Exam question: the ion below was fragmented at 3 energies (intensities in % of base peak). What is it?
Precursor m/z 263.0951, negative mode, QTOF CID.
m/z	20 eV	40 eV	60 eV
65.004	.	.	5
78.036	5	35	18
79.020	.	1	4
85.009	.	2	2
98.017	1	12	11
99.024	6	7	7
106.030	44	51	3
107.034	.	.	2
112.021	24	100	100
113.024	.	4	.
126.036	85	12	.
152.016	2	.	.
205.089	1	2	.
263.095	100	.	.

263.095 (C12H12FN4O2-) rules the low-energy spectrum, and 112.021 (C5H3FNO-) rules the high-energy one.
Question: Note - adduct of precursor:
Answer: [M-H]-
Question: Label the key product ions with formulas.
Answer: 126.036 C6H5FNO-; 112.021 C5H3FNO-; 106.030 C6H4NO-
Question: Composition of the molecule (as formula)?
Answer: C12H13FN4O2
Question: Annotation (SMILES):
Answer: O=C(Cn1cc(F)ccc1=O)Nc1cc(C)nn1C
